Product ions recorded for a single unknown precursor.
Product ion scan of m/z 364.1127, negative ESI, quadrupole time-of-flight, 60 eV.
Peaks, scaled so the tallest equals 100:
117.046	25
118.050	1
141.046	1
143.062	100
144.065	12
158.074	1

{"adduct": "[M-H]-", "formula": "C20H19N3O2S", "smiles": "CSCc1c(C(=O)NC(C)c2nc3ccccc3[nH]2)oc2ccccc12"}
